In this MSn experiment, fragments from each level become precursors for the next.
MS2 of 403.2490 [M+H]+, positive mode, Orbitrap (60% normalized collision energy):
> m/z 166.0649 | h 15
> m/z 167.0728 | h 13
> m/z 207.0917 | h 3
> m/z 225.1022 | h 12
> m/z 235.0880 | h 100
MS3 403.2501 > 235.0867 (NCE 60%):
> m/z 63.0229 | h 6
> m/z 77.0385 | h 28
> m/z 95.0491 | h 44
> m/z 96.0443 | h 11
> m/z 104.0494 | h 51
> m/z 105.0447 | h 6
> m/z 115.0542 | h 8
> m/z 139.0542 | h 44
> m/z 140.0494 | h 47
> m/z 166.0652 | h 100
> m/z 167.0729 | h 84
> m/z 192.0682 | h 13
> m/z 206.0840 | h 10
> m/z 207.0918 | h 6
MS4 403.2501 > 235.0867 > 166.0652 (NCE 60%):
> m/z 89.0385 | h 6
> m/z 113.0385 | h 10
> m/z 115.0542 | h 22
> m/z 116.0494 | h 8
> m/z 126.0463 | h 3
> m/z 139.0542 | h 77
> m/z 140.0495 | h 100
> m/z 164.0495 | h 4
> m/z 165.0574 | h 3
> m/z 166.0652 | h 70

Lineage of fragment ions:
C25H31N4O+ -(C10H20N2)-> C15H11N2O+
Formula: C25H30N4O
Smiles: Cc1nc2cc(C(=O)N3CCCC(C4CCCNC4)C3)ccc2n1-c1ccccc1
